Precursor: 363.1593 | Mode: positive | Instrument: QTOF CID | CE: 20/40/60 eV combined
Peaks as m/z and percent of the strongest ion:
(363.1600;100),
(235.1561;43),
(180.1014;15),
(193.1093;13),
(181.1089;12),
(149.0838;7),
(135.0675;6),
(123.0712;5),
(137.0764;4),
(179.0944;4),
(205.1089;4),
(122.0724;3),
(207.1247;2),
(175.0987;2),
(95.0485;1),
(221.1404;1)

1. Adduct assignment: [M+H]+
2. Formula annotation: C18H23ClN4O2
3. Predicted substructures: aniline nitrogen; benzene ring; morpholine; pyrimidine; aryl chloride
4. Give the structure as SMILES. CCC(CNc1cc(N2CCOCC2)ncn1)Oc1ccccc1Cl
